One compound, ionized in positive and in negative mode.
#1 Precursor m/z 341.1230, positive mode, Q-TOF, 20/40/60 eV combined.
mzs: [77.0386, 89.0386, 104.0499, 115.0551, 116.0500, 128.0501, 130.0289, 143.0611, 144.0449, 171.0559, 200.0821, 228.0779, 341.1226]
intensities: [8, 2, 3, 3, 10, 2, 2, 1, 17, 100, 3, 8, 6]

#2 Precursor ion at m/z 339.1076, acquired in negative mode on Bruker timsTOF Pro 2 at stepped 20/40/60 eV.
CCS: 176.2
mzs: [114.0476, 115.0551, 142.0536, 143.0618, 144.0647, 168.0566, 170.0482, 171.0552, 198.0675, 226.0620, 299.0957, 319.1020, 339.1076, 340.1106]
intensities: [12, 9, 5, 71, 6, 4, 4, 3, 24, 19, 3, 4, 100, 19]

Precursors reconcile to 340.1157 from 341.1230 as [M+H]+, 340.1149 from 339.1076 as [M-H]-.
Question: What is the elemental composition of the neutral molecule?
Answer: C15H15F3N4O2
Question: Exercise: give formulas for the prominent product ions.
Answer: from the [M+H]+ precursor, 228.0779 C12H10N3O2+; 200.0821 C11H10N3O+; 77.0386 C6H5+
Question: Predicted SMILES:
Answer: CN(CC(F)(F)F)C(=O)CNC(=O)c1c[nH]nc1-c1ccccc1
